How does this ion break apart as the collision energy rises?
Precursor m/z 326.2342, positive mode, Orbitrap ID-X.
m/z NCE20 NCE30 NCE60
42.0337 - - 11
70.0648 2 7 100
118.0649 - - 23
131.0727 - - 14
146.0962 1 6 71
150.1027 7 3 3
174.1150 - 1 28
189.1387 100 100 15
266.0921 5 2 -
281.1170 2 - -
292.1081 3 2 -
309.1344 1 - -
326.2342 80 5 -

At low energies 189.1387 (C12H17N2+) dominates the spectrum; 70.0648 (C4H8N+) does so at high energies.
- What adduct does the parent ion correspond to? [M+H]+
- Give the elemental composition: C19H27N5
- Molecular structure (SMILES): C1CCCn2c1nnc2CCN1CCN(c2ccccc2C)CC1
- Name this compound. Dapiprazole
